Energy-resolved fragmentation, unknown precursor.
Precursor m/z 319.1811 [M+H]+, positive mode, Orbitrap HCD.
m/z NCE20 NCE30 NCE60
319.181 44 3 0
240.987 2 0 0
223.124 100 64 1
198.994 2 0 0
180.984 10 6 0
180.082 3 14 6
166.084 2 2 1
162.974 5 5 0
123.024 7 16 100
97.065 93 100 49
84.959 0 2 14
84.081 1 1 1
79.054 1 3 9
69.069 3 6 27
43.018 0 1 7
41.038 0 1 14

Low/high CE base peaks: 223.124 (C12H16FN2O+) / 123.024 (C7H4FO+).
Can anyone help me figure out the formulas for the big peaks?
223.124 C12H16FN2O+, 180.082 C10H11FNO+, 123.024 C7H4FO+, 97.065 C6H9O+, 69.069 C5H9+, 41.038 C3H5+
Provide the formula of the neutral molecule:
C18H23FN2O2
Write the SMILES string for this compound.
CC1(C)CC1C(=O)N1CCCN(C(=O)c2ccc(F)cc2)CC1
